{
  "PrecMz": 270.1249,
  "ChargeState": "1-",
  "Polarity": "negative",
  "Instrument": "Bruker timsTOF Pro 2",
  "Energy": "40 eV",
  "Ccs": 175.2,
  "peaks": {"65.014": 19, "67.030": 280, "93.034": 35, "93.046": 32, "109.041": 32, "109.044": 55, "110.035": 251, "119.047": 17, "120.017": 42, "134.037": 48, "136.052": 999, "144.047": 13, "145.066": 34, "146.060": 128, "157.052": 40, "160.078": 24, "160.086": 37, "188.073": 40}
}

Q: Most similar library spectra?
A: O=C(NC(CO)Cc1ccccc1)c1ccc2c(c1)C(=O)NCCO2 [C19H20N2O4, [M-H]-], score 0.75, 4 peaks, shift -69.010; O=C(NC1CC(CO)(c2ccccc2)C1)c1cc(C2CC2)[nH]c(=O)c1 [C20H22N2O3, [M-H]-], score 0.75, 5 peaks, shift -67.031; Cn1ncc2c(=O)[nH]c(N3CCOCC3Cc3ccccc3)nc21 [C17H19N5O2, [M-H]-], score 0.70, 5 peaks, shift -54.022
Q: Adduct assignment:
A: [M-H]-
Q: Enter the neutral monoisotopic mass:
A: 271.1321
Q: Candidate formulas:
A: C15H17N3O2 (+0.4 ppm), C10H18ClN7 (+3.5 ppm), C12H18FN3O3 (-3.8 ppm), C9H19F2N3O4 (-8.1 ppm), C9H22ClN3O4 (+8.5 ppm); 20 CHNOPSFCl formulas within 10 ppm
Q: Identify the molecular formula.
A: C15H17N3O2
Q: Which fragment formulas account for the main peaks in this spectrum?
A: 136.052 C6H6N3O-; 110.035 C4H4N3O-; 67.030 C3H3N2-
Q: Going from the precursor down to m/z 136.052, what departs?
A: C9H10O
Q: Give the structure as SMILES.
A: COc1cccc(C2CC(NC(=O)c3cc[nH]n3)C2)c1
Q: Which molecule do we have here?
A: N-[(1r,3r)-3-(3-methoxyphenyl)cyclobutyl]-1H-pyrazole-3-carboxamide
